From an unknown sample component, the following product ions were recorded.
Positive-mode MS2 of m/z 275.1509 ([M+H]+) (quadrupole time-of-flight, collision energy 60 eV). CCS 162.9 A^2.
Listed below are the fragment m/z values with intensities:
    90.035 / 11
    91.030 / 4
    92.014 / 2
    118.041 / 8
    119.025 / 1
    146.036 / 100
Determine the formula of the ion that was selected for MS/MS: C14H19N4O2+
Base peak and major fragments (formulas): 146.036 C7H4N3O+, 118.041 C6H4N3+, 90.035 C6H4N+
For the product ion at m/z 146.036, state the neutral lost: C7H15NO
What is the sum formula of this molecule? C14H18N4O2
Annotated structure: C1CCCC(OC)C1NC(=O)c1cnn2ncccc12
